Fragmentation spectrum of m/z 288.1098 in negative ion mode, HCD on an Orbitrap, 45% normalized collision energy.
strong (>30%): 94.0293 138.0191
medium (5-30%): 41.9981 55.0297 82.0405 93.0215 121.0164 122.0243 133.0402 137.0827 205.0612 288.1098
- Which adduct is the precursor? [M-H]-
- Suggest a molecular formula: C13H15N5O3
- Structure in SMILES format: c1nc(C2COCCN2C(=O)c2ccc(=O)[nH]c2)n(C)n1
